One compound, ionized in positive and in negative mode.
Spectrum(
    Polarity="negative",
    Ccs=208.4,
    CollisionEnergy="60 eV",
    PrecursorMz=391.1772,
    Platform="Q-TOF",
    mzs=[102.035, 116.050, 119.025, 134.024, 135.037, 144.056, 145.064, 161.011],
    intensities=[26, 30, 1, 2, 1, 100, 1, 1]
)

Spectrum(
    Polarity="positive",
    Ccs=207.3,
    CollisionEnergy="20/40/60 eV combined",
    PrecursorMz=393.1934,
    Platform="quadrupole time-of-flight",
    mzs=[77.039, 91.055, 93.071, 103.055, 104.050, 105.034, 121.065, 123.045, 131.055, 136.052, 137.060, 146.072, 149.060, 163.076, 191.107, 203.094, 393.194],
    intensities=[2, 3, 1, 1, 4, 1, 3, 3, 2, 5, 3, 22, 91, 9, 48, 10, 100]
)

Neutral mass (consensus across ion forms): 392.1845 from 391.1772 as [M-H]-; 392.1861 from 393.1934 as [M+H]+
formula: C22H24N4O3
fragments: from the [M-H]- precursor, 144.056 C8H6N3-, 116.050 C8H6N-
smiles: CC(C)C(NC(=O)Cn1cnc(-c2ccccc2)n1)c1ccc2c(c1)OCCO2
name: N-[1-(2,3-dihydro-1,4-benzodioxin-6-yl)-2-methylpropyl]-2-(3-phenyl-1H-1,2,4-triazol-1-yl)acetamide
